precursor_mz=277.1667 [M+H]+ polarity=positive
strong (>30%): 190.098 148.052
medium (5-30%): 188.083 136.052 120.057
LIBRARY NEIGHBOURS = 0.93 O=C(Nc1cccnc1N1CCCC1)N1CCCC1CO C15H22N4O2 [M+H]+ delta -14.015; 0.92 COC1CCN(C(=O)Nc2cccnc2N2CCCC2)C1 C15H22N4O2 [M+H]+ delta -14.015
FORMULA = C14H20N4O2
FRAGMENTS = 190.098 C10H12N3O+; 188.083 C10H10N3O+; 148.052 C7H6N3O+; 136.052 C6H6N3O+; 120.057 C6H6N3+
SMILES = CC1(O)CN(C(=O)Nc2cccnc2N2CCCC2)C1
INSTRUMENT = Bruker timsTOF Pro 2
COLLISION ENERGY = 40 eV
CCS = 166.7
